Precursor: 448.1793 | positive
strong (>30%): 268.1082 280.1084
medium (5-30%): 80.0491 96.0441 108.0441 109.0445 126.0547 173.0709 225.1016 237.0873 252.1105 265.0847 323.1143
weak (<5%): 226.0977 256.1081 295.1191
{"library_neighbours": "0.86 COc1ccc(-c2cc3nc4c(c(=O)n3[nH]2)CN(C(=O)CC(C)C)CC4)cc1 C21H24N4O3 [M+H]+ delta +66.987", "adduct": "[M+H]+", "candidate_formulas": "C13H25ClF3N9O3 (-0.2 ppm), C23H27ClFN3O3 (-1.1 ppm), C24H22FN5O3 (+3.0 ppm); 91 CHNOPSFCl formulas within 5 ppm", "formula": "C24H22FN5O3", "fragments": "323.1143 C17H15N4O3+, 295.1191 C16H15N4O2+, 280.1084 C16H14N3O2+, 268.1082 C15H14N3O2+, 226.0977 C13H12N3O+", "smiles": "COc1ccc(-c2cc3nc4c(c(=O)n3[nH]2)CN(C(=O)NCc2cccc(F)c2)CC4)cc1", "instrument": "Orbitrap ID-X", "collision_energy": "60% (normalized)"}
